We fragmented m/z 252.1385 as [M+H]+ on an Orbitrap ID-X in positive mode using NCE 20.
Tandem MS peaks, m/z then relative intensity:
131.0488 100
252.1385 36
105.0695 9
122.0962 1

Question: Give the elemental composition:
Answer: C17H17NO
Question: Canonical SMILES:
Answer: O=C(C=Cc1ccccc1)NCCc1ccccc1
Question: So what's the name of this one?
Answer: N-Phenethylcinnamamide
Question: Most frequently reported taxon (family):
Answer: Asteraceae
